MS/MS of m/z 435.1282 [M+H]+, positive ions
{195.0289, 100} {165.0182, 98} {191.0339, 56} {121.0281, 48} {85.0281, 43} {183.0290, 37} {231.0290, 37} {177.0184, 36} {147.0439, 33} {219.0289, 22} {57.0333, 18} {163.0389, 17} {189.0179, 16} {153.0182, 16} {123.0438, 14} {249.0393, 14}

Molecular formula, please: C21H22O10. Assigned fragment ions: 195.0289 C9H7O5+, 191.0339 C10H7O4+, 165.0182 C8H5O4+, 121.0281 C7H5O2+, 85.0281 C4H5O2+. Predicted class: Flavonoids / Flavonoid glycosides. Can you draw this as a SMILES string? O=C1CC(c2ccc(O)cc2)Oc2cc(O)c(C3OC(CO)C(O)C(O)C3O)c(O)c21. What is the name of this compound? Naringenin-6-C-glucoside. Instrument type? Orbitrap ID-X. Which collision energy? 60% (normalized).
